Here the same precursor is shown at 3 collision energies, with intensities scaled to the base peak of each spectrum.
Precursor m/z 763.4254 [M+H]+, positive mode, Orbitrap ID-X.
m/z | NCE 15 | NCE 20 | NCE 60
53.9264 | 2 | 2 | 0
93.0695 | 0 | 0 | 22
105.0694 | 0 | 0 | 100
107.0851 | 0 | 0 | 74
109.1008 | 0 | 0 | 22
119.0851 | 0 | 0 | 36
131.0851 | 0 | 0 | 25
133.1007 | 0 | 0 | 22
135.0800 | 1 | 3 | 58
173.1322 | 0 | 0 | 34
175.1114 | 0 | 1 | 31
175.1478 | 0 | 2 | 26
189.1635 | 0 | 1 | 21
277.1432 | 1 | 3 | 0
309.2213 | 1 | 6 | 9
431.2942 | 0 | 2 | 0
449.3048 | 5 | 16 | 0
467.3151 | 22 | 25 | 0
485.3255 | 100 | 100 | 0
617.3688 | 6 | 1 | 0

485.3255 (C30H45O5+) dominates at low energy and 105.0694 (C8H9+) at high energy.
Question: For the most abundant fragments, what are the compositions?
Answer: 485.3255 C30H45O5+, 467.3151 C30H43O4+, 449.3048 C30H41O3+, 189.1635 C14H21+, 175.1478 C13H19+, 175.1114 C12H15O+, 173.1322 C13H17+, 135.0800 C9H11O+
Question: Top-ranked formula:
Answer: C41H62O13
Question: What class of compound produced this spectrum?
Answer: Lipids and lipid-like molecules / Steroids and steroid derivatives
Question: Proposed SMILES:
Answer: CC(C)C1=CC(=O)C(C)(C2C(O)CC3(C)C4CC=C5C(CCC(OC6OCC(O)C(O)C6OC6OC(C)C(O)C(O)C6O)C5(C)C)C4(C)C(=O)CC23C)O1
Question: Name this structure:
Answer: Picfeltarraenin IA
Question: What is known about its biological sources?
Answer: Picria felterrae
